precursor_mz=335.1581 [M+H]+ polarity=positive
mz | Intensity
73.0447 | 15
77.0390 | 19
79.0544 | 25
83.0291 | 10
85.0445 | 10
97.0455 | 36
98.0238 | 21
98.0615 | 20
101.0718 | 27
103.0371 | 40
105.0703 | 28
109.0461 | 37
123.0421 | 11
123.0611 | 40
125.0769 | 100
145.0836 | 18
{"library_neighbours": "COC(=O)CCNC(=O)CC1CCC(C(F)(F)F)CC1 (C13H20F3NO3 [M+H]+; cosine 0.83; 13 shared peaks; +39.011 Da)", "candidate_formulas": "C15H21F3N2O3 (+1.2 ppm), C14H26ClF3O3 (-4.3 ppm), C12H22N4O7 (+5.9 ppm); 50 CHNOPSFCl formulas within 10 ppm", "formula": "C15H21F3N2O3", "fragments": "123.0421 C5H6F3+, 105.0703 C8H9+, 101.0718 C4H9N2O+, 98.0238 C4H4NO2+, 83.0291 C5H4F+, 79.0544 C6H7+, 77.0390 C6H5+, 73.0447 C4H6F+", "smiles": "CCN(C(=O)CC1CCC(C(F)(F)F)CC1)C1CC(=O)NC1=O", "instrument": "Bruker timsTOF Pro 2", "collision_energy": "60 eV", "ccs": "176.2"}
